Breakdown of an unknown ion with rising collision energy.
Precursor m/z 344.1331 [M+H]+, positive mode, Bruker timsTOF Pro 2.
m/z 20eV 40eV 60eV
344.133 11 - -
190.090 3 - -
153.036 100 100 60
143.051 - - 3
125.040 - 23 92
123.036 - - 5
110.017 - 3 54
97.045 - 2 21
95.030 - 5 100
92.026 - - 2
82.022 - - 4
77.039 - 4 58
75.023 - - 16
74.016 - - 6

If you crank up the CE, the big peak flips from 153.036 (C8H6FO2+) to 95.030 (C6H4F+).
What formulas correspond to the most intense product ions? 153.036 C8H6FO2+; 125.040 C7H6FO+; 110.017 C6H3FO+; 97.045 C6H6F+; 95.030 C6H4F+; 75.023 C6H3+. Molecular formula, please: C16H22FNO4S. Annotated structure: COc1cc(C(=O)N(C)C2CCCCC2S(C)(=O)=O)ccc1F.
